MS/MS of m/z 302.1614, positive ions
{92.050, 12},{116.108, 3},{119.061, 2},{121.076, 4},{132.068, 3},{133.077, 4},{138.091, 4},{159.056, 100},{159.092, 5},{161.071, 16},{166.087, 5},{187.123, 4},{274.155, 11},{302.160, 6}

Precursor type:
[M+H]+
Uncharged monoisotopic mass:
301.1539
Which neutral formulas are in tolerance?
C15H19N5O2 (+0.8 ppm), C10H22F3N5S (-2.3 ppm), C15H27NOS2 (+2.4 ppm), C7H24ClN9S (-7.5 ppm), C10H25FN3O4P (-8.5 ppm); 23 CHNOPSFCl formulas within 10 ppm
Formula:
C15H19N5O2
How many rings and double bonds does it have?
9
Candidate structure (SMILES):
CC1CCOCCN1C(=O)c1cn(Cc2ccccn2)nn1
MS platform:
Bruker timsTOF Pro 2
CE:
20 eV
Collision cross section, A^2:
169.0
